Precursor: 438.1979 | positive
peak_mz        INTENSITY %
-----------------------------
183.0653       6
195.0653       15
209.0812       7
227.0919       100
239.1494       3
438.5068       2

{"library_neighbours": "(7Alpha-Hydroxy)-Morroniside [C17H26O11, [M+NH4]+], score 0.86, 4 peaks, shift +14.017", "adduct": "[M+NH4]+", "candidate_formulas": "C18H28O11 (+2.2 ppm), C19H27ClF2N2O4 (+3.2 ppm), C12H29FN6O5S2 (+3.8 ppm); 90 CHNOPSFCl formulas within 5 ppm", "formula": "C18H28O11", "fragments": "227.0919 C11H15O5+, 209.0812 C11H13O4+, 195.0653 C10H11O4+, 183.0653 C9H11O4+", "class": "Carbohydrates and carbohydrate conjugates", "smiles": "C(O)C1OC(OC2OC=C(C(=O)OC)C3CC(OC)OC(C)C23)C(O)C(O)C1O", "reported_from": "Cornus officinalis, Sarracenia purpurea, Sarracenia alata", "instrument": "Orbitrap ID-X", "collision_energy": "NCE 15"}
